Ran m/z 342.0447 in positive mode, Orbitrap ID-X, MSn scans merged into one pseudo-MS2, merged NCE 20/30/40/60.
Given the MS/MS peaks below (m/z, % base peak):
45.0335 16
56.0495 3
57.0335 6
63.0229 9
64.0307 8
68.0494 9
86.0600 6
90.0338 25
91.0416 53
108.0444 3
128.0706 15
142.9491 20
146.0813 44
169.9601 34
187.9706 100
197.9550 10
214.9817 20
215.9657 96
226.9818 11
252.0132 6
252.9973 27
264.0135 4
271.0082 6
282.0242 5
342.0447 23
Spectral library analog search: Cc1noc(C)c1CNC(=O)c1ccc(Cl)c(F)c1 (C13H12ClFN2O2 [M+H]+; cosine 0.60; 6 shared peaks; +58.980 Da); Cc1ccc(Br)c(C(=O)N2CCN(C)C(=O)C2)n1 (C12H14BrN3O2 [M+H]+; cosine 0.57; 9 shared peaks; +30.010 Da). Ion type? [M+H]+. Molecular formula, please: C13H16BrN3O3. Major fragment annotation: 252.9973 C10H10BrN2O+; 214.9817 C7H8BrN2O+; 169.9601 C6H5BrN+; 91.0416 C6H5N+; 90.0338 C6H4N+. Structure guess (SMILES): COCC(=O)NC1CN(C(=O)c2nc(C)ccc2Br)C1.
